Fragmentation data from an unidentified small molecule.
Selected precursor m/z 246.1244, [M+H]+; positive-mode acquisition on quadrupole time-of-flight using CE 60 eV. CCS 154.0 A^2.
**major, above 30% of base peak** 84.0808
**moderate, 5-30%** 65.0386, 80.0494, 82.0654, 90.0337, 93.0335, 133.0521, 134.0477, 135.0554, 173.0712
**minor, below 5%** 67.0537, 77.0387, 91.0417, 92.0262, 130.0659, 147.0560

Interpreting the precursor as [M+H]+ gives M = 246.1244 - 1.0073, i.e. 245.1171 Da.
Only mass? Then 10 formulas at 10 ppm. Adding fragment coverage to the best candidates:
C10H16FN3O3 -1.8 ppm, 71%
C13H15N3O2 +2.8 ppm, 100%
C11H20NO3P -3.9 ppm, 71%
C12H20ClNO2 -4.6 ppm, 61%
C8H16ClN7 +6.3 ppm, 96%
Since C13H15N3O2 explains more fragment intensity than any rival, it was chosen (+2.8 ppm, RDBE 8).
Going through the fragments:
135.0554 C7H7N2O+, loss of C6H9NO
134.0477 C7H6N2O+, loss of C6H10NO
93.0335 C6H5O+, loss of C7H11N3O
84.0808 C5H10N+, loss of C8H6N2O2
65.0386 C5H5+, loss of C8H11N3O2
Bond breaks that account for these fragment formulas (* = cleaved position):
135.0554 *Nc1nc2ccccc2o1
134.0477 *Nc1nc2ccccc2o1
The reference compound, O=C1NCCCCC1Nc1nc2ccccc2o1, has the formula C13H15N3O2.
